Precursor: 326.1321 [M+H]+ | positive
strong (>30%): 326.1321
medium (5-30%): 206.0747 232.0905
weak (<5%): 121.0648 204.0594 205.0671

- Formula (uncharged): C18H19N3OS
- SMILES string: Cc1cccc(-n2c(C)nnc2SCCOc2ccccc2)c1
- Instrument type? Orbitrap ID-X
- Energy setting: NCE 20
